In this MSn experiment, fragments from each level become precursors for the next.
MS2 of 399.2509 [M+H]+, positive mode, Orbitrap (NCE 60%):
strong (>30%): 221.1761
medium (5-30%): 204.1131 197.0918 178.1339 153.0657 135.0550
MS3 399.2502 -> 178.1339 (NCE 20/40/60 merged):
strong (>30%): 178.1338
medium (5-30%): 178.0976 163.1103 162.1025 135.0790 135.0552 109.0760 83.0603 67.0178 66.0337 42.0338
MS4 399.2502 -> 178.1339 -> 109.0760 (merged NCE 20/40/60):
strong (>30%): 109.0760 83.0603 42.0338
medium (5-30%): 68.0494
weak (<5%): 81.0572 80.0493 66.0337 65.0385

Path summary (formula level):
C21H31N6O2+ -(C11H15N3O2)-> C10H16N3+ -(C4H7N)-> C6H9N2+
Formula	C21H30N6O2
Smiles	Cc1cc(N2CCN(C(=O)c3n[nH]c4c3CC(C)OC4C)CC2)nc(C(C)C)n1
